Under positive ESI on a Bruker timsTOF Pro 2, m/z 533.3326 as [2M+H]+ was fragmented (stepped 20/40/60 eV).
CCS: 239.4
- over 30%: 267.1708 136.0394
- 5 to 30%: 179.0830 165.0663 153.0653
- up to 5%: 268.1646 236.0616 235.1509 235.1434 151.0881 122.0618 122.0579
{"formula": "C14H22N2O3", "smiles": "COC(CNC(=O)c1ccn(C)c(=O)c1)C(C)(C)C", "name": "N-(2-methoxy-3,3-dimethylbutyl)-1-methyl-2-oxo-1,2-dihydropyridine-4-carboxamide"}
